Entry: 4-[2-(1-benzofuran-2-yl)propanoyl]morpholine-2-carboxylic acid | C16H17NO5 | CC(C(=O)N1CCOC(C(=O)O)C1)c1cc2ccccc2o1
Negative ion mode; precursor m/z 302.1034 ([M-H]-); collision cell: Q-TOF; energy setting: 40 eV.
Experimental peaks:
idx|mz|Abund|Ion
1|106.0424|2|
2|130.0515|100|C5H8NO3-
3|143.0508|6|C10H7O-
4|145.0666|47|C10H9O-
